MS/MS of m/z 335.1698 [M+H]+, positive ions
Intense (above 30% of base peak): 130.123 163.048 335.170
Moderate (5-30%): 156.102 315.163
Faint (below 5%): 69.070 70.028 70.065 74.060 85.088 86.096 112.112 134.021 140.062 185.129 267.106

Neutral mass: 334.1617. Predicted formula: C14H21F3N4O2. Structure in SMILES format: CCC1(C)CN(C(=O)NCc2cn(C)nc2C(F)(F)F)CCO1. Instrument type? Bruker timsTOF Pro 2. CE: 20/40/60 eV combined. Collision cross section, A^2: 173.0.
